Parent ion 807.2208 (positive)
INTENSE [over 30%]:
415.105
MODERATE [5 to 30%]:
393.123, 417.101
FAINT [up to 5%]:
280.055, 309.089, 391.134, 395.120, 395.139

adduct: [2M+Na]+
formula: C17H20N4O5S
instrument: Bruker timsTOF Pro 2
collision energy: 20/40/60 eV combined
ccs: 265.3
